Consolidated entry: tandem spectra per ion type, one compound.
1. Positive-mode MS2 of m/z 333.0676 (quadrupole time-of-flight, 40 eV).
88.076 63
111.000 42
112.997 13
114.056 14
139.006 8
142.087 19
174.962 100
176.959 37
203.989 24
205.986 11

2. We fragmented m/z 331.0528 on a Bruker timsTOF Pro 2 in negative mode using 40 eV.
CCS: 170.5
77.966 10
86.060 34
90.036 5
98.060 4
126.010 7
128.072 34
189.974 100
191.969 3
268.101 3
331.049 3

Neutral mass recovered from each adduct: 332.0603 from 333.0676 as [M+H]+, 332.0601 from 331.0528 as [M-H]-.
1. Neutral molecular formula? C13H17ClN2O4S
2. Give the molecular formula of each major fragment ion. from the [M+H]+ precursor, 203.989 C7H7ClNO2S+; 174.962 C6H4ClO2S+; 142.087 C7H12NO2+; 111.000 C6H4Cl+; 88.076 C4H10NO+
3. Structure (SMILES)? O=C(CCNS(=O)(=O)c1ccccc1Cl)N1CCOCC1
4. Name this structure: 2-chloro-N-[3-(morpholin-4-yl)-3-oxopropyl]benzene-1-sulfonamide
